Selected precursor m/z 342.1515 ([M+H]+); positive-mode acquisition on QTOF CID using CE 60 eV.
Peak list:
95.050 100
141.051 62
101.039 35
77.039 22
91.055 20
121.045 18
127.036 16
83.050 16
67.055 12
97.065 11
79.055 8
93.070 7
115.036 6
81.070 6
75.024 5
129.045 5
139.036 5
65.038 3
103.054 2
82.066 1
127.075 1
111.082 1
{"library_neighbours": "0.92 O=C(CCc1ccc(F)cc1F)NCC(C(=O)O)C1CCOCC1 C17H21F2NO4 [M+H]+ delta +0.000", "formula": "C17H21F2NO4", "fragments": "141.051 C8H7F2+; 101.039 C8H5+; 95.050 C6H7O+; 91.055 C7H7+; 77.039 C6H5+", "groups": "carboxylic acid, amide, benzene ring, aryl fluoride", "smiles": "O=C(CCc1cccc(F)c1F)NCC(C(=O)O)C1CCOCC1"}
